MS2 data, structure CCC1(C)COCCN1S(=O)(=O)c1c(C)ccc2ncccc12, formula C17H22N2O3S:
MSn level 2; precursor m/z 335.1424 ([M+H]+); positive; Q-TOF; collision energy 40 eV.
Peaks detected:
- above 30% of base peak: 142.066	143.074	158.061	206.027
- 5-30%: 129.058	130.065	157.087	160.075	185.108	188.017	208.038	249.070	265.065	267.078	335.142
- below 5%: 128.107	177.026
